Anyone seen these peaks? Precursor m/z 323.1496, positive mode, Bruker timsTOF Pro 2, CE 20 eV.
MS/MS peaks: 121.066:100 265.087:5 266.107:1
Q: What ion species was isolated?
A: [M+H]+
Q: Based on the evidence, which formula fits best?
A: C18H18N4O2
Q: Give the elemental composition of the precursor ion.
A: C18H19N4O2+
Q: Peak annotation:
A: 265.087 C15H11N3O2+, 121.066 C8H9O+
Q: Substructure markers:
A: 121.066 = methoxybenzyl
Q: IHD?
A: 12
Q: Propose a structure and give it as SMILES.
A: C=CCN(Cc1ccc(OC)cc1)C(=O)c1cn2cccnc2n1
